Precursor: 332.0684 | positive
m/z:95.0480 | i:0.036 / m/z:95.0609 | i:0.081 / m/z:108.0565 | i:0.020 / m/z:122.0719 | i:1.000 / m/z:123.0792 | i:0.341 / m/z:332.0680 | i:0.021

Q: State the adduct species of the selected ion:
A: [M+H]+
Q: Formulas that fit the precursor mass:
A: C13H12F3N3O2S (+2.7 ppm), C18H9F4NO (-2.7 ppm), C9H19FN3O3PS2 (+6.6 ppm), C8H15F2N5O3S2 (+8.1 ppm); 83 CHNOPSFCl formulas within 10 ppm
Q: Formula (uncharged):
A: C13H12F3N3O2S
Q: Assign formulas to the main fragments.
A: 95.0609 C5H7N2+
Q: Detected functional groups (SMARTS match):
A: sulfonamide, benzene ring, pyrimidine, trifluoromethyl
Q: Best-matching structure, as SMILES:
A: CCc1ncc(NS(=O)(=O)c2cccc(C(F)(F)F)c2)cn1
Q: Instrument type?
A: Bruker timsTOF Pro 2
Q: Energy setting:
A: 40 eV
Q: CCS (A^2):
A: 172.7
